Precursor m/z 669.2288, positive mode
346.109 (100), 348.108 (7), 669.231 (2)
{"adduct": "[2M+Na]+", "formula": "C16H21NO4S", "rdbe": "7", "instrument": "Bruker timsTOF Pro 2", "collision_energy": "20 eV", "ccs": "261.0"}
